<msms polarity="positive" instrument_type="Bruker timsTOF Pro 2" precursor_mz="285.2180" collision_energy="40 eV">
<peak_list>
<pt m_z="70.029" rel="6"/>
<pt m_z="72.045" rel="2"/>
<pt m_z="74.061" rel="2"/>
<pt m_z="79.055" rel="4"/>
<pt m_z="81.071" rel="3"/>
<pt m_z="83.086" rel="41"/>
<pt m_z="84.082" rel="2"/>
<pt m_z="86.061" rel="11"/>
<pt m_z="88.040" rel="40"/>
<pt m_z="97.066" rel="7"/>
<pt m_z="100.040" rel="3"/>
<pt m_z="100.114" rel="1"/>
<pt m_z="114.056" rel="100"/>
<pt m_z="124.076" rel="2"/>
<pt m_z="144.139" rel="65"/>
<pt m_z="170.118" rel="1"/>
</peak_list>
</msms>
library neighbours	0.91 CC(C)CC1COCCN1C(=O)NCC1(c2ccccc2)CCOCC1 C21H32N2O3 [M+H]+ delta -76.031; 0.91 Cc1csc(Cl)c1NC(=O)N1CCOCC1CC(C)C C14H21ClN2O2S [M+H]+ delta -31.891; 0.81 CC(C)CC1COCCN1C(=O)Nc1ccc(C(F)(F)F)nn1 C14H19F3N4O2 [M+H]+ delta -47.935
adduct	[M+H]+
formula	C15H28N2O3
smiles	O1CCN(C(=O)NCCC2CCCO2)C(CC(C)C)C1
